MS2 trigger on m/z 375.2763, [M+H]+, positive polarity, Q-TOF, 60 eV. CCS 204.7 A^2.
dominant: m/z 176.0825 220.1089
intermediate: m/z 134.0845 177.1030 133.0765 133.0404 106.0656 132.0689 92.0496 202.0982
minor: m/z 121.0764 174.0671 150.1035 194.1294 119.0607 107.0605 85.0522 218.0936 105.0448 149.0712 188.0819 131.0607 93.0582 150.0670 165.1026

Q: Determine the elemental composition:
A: C21H34N4O2
Q: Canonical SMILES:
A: c1(CNC(=O)NCC2(C)CCC(C)(C)CC2)ccc(N2CCOCC2)nc1
